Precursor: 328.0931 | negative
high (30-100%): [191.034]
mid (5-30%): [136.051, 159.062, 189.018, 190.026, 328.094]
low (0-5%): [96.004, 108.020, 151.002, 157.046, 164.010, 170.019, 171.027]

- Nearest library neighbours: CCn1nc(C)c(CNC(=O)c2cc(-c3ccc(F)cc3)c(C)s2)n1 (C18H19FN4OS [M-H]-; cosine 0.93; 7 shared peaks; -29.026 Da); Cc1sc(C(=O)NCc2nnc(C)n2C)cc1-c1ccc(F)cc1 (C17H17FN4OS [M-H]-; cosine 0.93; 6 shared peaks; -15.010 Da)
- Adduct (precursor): [M-H]-
- Formulas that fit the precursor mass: C17H16FN3OS (+1.7 ppm), C13H22ClF2NO2S (-7.3 ppm), C14H20NO6P (-7.4 ppm); 60 CHNOPSFCl formulas within 10 ppm
- Give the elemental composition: C17H16FN3OS
- Main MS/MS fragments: 191.034 C11H8FS-; 190.026 C11H7FS-; 189.018 C11H6FS-; 171.027 C11H7S-; 136.051 C6H6N3O-; 108.020 C4H2N3O-
- Structure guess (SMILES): c1cc(-c2cc(C(=O)Nc3cnn(CC)c3)sc2C)ccc1F
- Which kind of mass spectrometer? Bruker timsTOF Pro 2
- Collision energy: stepped 20/40/60 eV
- CCS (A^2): 187.4
